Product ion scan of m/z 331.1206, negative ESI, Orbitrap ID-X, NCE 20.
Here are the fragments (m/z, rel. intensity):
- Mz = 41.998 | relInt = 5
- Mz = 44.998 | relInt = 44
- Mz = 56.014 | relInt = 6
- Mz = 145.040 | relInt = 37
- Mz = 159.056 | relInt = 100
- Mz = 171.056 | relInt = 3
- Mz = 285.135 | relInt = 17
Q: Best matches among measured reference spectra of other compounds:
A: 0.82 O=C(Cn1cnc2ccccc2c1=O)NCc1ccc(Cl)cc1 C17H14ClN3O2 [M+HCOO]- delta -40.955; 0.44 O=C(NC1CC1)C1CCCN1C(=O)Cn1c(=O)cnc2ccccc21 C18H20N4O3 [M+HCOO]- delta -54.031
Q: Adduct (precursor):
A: [M-H]-
Q: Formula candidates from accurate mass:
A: C19H16N4O2 (+1.7 ppm), C15H21FO7 (+2.2 ppm), C9H14F2N10O2 (+2.9 ppm), C11H26ClN2O5P (+3.3 ppm), C9H17FN10OS (-3.8 ppm); 36 CHNOPSFCl formulas within 5 ppm
Q: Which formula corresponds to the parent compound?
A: C19H16N4O2
Q: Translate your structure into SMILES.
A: CC(Cc1nc(-c2ccccc2)no1)NC(=O)c1cccc(C#N)c1
